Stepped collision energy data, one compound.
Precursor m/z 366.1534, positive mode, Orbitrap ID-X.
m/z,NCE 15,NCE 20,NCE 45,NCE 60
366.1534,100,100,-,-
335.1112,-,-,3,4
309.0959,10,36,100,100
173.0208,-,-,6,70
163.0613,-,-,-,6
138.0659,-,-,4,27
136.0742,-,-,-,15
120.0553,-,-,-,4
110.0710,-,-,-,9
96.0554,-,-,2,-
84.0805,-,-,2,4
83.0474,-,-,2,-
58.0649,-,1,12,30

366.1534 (C17H19F3N5O+) dominates at low energy and 309.0959 (C14H12F3N4O+) at high energy.
adduct	[M+H]+
fragments	309.0959 C14H12F3N4O+; 173.0208 C8H4F3O+; 136.0742 C6H8N4+; 58.0649 C3H8N+
formula	C17H18F3N5O
smiles	C(=O)(Nc1cnc(N2CCN(C)CC2)nc1)c1ccc(C(F)(F)F)cc1
